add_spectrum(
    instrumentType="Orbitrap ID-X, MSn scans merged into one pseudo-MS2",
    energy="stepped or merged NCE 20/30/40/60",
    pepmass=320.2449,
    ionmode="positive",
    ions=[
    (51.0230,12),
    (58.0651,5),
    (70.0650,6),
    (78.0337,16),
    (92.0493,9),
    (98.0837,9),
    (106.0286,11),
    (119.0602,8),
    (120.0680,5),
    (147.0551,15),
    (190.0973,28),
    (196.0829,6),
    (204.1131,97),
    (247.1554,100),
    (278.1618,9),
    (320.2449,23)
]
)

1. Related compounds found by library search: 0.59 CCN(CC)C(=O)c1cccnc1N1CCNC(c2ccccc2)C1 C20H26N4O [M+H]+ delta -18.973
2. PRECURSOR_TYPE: [M+H]+
3. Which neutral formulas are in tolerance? C17H29N5O (+1.3 ppm), C14H30FN5O2 (-2.3 ppm), C17H37NS2 (+2.8 ppm); 5 CHNOPSFCl formulas within 5 ppm
4. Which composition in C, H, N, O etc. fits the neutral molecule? C17H29N5O
5. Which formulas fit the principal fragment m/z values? 247.1554 C13H19N4O+, 204.1131 C11H14N3O+, 190.0973 C10H12N3O+
6. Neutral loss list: C4H11N (diethylamine) to 247.1554
7. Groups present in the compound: amide; tertiary amine; pyridine; piperazine
8. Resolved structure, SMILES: CCN(CC)CCNC(=O)c1ccc(N2CCN(C)CC2)nc1
